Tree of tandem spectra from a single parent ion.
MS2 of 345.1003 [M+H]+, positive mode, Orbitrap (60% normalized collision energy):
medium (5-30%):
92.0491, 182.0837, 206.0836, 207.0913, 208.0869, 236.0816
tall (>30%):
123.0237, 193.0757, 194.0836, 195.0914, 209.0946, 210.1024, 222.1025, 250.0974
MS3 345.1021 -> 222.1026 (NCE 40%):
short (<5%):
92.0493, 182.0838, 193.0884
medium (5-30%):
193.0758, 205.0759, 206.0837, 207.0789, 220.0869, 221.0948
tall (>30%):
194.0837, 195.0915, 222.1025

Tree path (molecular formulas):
C16H17N4O3S+ -(C2H5NO3S)-> C14H12N3+
1. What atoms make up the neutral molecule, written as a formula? C16H16N4O3S
2. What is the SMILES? CNS(=O)(=O)CC(=O)Nc1ccc(-n2ncc3ccccc32)cc1
